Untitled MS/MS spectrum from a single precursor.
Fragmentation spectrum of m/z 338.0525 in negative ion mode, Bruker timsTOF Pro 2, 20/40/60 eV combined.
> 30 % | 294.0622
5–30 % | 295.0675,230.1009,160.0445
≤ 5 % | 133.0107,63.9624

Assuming [M-H]-, what neutral mass results? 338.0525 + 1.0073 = 339.0598 Da.
Note: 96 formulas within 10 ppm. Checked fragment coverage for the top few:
C15H17NO4S2 -0.4 ppm, 94%
C9H16F3NO7S -0.5 ppm, 94%
C12H15F2NO6S +2.8 ppm, 94%
C10H17F4NO3S2 +3.5 ppm, 94%
C12H18FNO5S2 -3.7 ppm, 94%
Parsimony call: C15H17NO4S2 (-0.4 ppm, RDBE 8) beats C9H16F3NO7S, which covers the fragments equally but needs more heteroatom kinds.
Diagnostic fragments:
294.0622 C14H16NO2S2-, loss of carbon dioxide (CO2)
160.0445 C6H10NO2S-, loss of C9H6O2S
ID: O=C(O)CC1CCCCN1S(=O)(=O)c1csc2ccccc12  FORMULA: C15H17NO4S2
